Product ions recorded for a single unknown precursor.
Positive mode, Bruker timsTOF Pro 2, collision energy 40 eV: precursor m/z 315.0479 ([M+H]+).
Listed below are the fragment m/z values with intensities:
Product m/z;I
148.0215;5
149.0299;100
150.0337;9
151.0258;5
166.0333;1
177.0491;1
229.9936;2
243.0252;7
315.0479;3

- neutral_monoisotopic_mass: 314.0395
- Formula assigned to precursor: C12H15N2O4S2+
- Key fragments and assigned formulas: 243.0252 C9H11N2O2S2+; 149.0299 C8H7NS+; 148.0215 C8H6NS+
- Determine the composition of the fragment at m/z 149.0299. C8H7NS+
- Neutral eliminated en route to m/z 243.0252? C3H4O2
- What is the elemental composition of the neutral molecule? C12H14N2O4S2
- What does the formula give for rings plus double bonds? 7
- Functional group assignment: carboxylic acid; sulfonamide; benzene ring; thiazole
- Resolved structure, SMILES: Cc1nc2ccc(S(=O)(=O)N(C)C(C)C(=O)O)cc2s1
